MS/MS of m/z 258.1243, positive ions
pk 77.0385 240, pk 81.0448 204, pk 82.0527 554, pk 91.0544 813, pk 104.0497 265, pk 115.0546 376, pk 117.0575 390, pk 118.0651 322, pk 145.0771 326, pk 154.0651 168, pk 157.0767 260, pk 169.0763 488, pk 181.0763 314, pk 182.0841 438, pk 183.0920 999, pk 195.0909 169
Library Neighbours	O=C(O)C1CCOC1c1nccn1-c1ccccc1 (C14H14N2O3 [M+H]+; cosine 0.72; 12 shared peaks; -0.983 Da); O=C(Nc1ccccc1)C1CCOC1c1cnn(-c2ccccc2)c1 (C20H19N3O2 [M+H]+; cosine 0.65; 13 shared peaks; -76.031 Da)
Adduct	[M+H]+
Candidate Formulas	C14H15N3O2 (+2.3 ppm), C12H20NO3P (-4.1 ppm), C11H19ClF3N (+4.7 ppm); 16 CHNOPSFCl formulas within 10 ppm
Formula	C14H15N3O2
Smiles	NC(=O)C1CCOC1c1nccn1-c1ccccc1
Instrument	Bruker timsTOF Pro 2
Collision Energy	60 eV
Ccs	153.3
